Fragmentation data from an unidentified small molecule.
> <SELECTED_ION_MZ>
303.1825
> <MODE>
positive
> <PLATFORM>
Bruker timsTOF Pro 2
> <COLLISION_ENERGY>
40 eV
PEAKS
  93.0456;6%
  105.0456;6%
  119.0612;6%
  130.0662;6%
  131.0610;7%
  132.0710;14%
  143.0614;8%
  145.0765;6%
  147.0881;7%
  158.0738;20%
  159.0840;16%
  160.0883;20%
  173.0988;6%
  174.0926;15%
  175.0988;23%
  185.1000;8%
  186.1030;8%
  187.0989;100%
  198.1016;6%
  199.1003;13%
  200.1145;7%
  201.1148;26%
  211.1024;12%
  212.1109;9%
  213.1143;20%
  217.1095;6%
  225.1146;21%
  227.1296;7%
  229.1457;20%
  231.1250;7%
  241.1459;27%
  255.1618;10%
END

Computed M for [M+H]+: 303.1825 - 1.0073 = 302.1752
Tolerance 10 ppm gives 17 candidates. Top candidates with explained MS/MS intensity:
C14H27N2O3P -2.3 ppm, 76%
C15H27ClN2O2 -2.9 ppm, 66%
C16H22N4O2 +3.1 ppm, 84%
C9H19FN10O +8.2 ppm, 78%
Evidence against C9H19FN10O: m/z 255.1618 is matched only by C15H19N4+ from C16H22N4O2.
We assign C16H22N4O2, which fits the MS/MS peaks best (+3.1 ppm; RDBE = 8).
Subformula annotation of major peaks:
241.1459 C14H17N4+, loss of C2H6O2
225.1146 C13H13N4+, loss of C3H10O2
213.1143 C12H13N4+, loss of C4H10O2
201.1148 C11H13N4+, loss of C5H10O2
187.0989 C10H11N4+, loss of C6H12O2
175.0988 C9H11N4+, loss of C7H12O2
158.0738 C9H8N3+, loss of C7H15NO2
Possible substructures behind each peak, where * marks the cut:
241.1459 *CN(CC(*)(C)C)c1cccc(-n2cc(C)cn2)n1
225.1146 *N(CC(*)(C)C)c1cccc(-n2cc(C)cn2)n1
201.1148 *CN(C*)c1cccc(-n2cc(C)cn2)n1
175.0988 *N(*)c1cccc(-n2cc(C)cn2)n1
Conclusion: {6,6-dimethyl-4-[6-(4-methyl-1H-pyrazol-1-yl)pyridin-2-yl]morpholin-2-yl}methanol, C16H22N4O2, c1nn(-c2cccc(N3CC(CO)OC(C)(C)C3)n2)cc1C.
